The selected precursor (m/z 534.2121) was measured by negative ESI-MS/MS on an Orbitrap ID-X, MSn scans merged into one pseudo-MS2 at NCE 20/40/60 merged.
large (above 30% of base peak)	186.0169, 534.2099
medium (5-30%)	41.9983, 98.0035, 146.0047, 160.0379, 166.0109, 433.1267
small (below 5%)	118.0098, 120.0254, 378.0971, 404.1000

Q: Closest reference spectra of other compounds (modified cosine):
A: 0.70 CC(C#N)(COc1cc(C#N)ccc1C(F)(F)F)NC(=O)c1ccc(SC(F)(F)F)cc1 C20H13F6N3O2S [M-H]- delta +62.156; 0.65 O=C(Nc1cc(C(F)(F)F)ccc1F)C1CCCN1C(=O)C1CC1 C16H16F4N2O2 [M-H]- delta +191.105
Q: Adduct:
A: [M-H]-
Q: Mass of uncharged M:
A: 535.2195
Q: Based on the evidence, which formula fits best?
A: C29H28F3N5O2
Q: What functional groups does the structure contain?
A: amide, tertiary amine, benzene ring, morpholine, pyrimidine, trifluoromethyl
Q: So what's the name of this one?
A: AMG-47a
Q: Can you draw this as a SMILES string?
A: Cc1ccc(C(=O)Nc2cccc(C(F)(F)F)c2)cc1-c1ccc2nc(NCCN3CCOCC3)ncc2c1
